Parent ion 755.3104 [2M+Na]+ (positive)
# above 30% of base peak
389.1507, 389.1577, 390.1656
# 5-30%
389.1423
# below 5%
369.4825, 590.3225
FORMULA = C18H26N2O4S
PRECURSOR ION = C36H52N4NaO8S2+
INSTRUMENT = Bruker timsTOF Pro 2
COLLISION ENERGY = 20 eV
CCS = 260.6
